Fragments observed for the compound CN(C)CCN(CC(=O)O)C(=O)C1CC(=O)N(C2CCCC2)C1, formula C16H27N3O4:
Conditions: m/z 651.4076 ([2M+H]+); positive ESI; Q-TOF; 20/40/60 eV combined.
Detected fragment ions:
intense (above 30% of base peak) | 281.148 [C14H21N2O4+],326.207 [C16H28N3O4+]
Ion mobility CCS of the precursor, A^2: 249.9
